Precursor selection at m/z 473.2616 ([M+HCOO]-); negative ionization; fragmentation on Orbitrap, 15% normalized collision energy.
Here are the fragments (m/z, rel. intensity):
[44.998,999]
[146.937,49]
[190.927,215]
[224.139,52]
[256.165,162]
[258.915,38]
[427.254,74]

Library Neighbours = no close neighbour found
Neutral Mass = 428.2635
Formula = C20H36N4O6
Precursor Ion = C21H37N4O8-
Smiles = CCC(C)C(NC(=O)N1CCN(C(=O)NC(C(=O)OC)C(C)CC)CC1)C(=O)OC
